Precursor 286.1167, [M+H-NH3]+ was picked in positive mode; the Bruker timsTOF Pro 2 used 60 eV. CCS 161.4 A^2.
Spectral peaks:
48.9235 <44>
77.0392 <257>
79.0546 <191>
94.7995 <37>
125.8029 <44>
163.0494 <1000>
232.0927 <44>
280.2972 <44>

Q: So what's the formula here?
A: C13H17F3N4O
Q: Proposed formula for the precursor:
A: C13H15F3N3O+
Q: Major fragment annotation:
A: 163.0494 C6H6F3N2+; 79.0546 C6H7+
Q: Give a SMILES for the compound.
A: Cn1nc(CNC(=O)C2CC(N)C3CC23)cc1C(F)(F)F
